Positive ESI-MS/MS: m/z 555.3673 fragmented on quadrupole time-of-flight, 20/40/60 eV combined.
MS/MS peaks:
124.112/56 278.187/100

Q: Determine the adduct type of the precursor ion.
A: [2M+H]+
Q: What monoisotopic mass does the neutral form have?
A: 277.1790
Q: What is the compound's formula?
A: C15H23N3O2
Q: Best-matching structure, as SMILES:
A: n1oc(CNC(=O)C2CC3CCCCC3N2)cc1CC
